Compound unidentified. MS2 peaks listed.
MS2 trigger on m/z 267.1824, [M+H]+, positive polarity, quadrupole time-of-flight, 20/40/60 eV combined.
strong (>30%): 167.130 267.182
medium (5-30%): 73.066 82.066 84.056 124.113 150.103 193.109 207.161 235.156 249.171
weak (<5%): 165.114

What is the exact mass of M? 266.1743
Molecular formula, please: C13H22N4O2
Please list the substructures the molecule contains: amide; methoxy; piperidine
Output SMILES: CCC(OC)C(=O)N1CCC(c2nncn2C)CC1
